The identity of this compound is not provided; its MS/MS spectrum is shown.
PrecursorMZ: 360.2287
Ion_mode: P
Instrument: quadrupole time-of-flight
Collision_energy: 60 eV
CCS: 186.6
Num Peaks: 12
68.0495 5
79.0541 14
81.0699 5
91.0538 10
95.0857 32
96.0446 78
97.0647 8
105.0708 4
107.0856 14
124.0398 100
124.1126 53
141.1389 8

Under [M+H]+, neutral M equals 360.2287 - 1.0073 = 359.2214 Da.
Elemental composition C20H29N3O3 (+1.5 ppm, RDBE 8), picked from 28 formulas within 10 ppm.
Candidate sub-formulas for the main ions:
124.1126 C8H14N+, loss of C12H16N2O3
124.0398 C6H6NO2+, loss of C14H24N2O
107.0856 C8H11+, loss of C12H19N3O3
96.0446 C5H6NO+, loss of C15H24N2O2
95.0857 C7H11+, loss of C13H19N3O3
91.0538 C7H7+, loss of C13H23N3O3
79.0541 C6H7+, loss of C14H23N3O3
Annotation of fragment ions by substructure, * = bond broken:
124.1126 *CC1C2CCCC1N(*)C2
124.0398 *C(=O)CCc1ccon1
96.0446 *CCc1ccon1
Verdict: n1occc1CCC(=O)N1CC2CCCC1C2CNC(=O)C1CC1CC (formula C20H29N3O3).
